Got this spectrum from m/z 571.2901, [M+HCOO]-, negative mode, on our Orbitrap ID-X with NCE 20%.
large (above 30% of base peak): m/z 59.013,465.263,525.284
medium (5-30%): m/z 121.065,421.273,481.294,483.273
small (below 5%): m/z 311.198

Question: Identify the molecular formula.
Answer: C31H42O7
Question: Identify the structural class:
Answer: Steroids and steroid derivatives / Steroid esters
Question: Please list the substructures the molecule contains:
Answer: carboxylic acid, ester, ketone, alcohol, steroid-type tetracycle, prenyl
Question: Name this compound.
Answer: Helvolinic acid
Question: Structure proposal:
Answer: CC(=O)OC1CC2(C)C(CCC3C4(C)C=CC(=O)C(C)C4C(O)C(=O)C32C)C1=C(CCC=C(C)C)C(=O)O
Question: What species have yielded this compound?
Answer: Chaetomidium setosum, Cephalosporium caerulens
